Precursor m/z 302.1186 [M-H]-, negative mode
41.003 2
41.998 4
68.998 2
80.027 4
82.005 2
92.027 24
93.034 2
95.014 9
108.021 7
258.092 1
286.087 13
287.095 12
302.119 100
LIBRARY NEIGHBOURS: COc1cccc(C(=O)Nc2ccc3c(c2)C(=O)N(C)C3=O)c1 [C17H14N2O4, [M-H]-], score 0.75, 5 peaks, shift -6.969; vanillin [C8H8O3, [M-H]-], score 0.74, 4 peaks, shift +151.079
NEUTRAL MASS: 303.1259
FORMULA: C20H17NO2
FRAGMENTS: 287.095 C19H13NO2-, 286.087 C19H12NO2-, 92.027 C6H4O-
NEUTRAL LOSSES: CH3 (a methyl radical) to 287.095
SMILES: COc1cccc(C(=O)Nc2cccc(-c3ccccc3)c2)c1
INSTRUMENT: Orbitrap ID-X, MSn scans merged into one pseudo-MS2
COLLISION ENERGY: stepped or merged NCE 20/40/45/60
